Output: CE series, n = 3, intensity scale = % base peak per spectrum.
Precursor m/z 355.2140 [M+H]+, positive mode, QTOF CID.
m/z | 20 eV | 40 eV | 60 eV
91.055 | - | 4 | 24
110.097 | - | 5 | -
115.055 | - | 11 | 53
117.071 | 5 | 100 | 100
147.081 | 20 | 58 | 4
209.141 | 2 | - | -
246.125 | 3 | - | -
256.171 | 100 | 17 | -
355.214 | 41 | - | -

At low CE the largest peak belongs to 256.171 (C17H22NO+); by high CE, 117.071 (C9H9+) is largest.
- Which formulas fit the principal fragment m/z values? 256.171 C17H22NO+; 147.081 C10H11O+; 117.071 C9H9+; 115.055 C9H7+; 91.055 C7H7+
- Proposed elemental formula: C20H26N4O2
- Structure, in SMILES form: Cn1c(C2C(C3CC3)CCN2Cc2ccc3c(c2)COCC3)n[nH]c1=O
